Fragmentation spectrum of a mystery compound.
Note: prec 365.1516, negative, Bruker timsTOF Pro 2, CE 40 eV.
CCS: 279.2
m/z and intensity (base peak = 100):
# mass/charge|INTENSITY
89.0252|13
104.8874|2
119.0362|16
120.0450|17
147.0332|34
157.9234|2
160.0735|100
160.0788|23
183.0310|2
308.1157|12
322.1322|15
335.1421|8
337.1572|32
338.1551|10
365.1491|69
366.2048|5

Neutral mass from [M-H]-: 365.1516 + 1.0073 = 366.1589 Da.
10 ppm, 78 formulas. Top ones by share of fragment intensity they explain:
C18H23FN2O5 -0.6 ppm, 90%
C11H23FN8O3S -2.5 ppm, 90%
C21H22N2O4 +2.5 ppm, 93%
C12H27N6O3PS -3.9 ppm, 90%
Scoring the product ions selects C21H22N2O4 (mass error +2.5 ppm, RDBE 12).
Explaining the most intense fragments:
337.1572 C20H21N2O3-, loss of carbon monoxide (CO)
322.1322 C19H18N2O3-, loss of C2H3O
160.0788 C10H10NO-, loss of C11H11NO3
147.0332 C8H5NO2-, loss of C13H16NO2
120.0450 C7H6NO-, loss of C14H15NO3
Observed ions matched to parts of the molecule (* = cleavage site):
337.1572 *c1ccc2c(c1)CC(C)N(C(=O)c1ccc3c(c1)OCC(=O)N3)C2C
147.0332 *c1ccc2c(c1)OCC(=O)N2
Spectrum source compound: COc1ccc2c(c1)CC(C)N(C(=O)c1ccc3c(c1)OCC(=O)N3)C2C, C21H22N2O4.
Note: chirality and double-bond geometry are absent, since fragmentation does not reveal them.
